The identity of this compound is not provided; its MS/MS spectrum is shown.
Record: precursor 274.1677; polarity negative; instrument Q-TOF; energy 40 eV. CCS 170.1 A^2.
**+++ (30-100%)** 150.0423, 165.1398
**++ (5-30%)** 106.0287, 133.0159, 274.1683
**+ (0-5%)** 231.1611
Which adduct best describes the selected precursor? [M-H]-. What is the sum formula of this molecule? C14H21N5O. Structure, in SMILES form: CC(C)(C)C1CCCC1Nc1nc(=O)c2cn[nH]c2[nH]1. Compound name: 6-[(2-tert-butylcyclopentyl)amino]-1H,4H,7H-pyrazolo[3,4-d]pyrimidin-4-one.
